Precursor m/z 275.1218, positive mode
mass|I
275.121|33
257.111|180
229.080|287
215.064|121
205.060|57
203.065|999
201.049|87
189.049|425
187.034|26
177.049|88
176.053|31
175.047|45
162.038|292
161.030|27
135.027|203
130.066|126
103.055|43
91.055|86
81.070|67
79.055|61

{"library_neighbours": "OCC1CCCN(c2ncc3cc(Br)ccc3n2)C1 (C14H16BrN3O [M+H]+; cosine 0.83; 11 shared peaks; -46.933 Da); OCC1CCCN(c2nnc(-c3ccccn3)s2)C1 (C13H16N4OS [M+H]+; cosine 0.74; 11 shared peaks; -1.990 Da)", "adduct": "[M+H]+", "candidate_formulas": "C15H18N2OS (+2.0 ppm), C12H16F6 (-4.0 ppm), C12H16F2N2O3 (+5.9 ppm), C7H14F4N6O (-7.3 ppm), C7H17ClF2N6O (+9.0 ppm); 27 CHNOPSFCl formulas within 10 ppm", "formula": "C15H18N2OS", "fragments": "257.111 C15H17N2S+, 229.080 C13H13N2S+, 203.065 C11H11N2S+, 189.049 C10H9N2S+, 162.038 C9H8NS+", "neutral_losses": "H2O (water) to 257.111", "smiles": "OC1CCCN(c2ncc(-c3ccccc3)s2)CC1", "instrument": "Bruker timsTOF Pro 2", "collision_energy": "40 eV", "ccs": "163.9"}
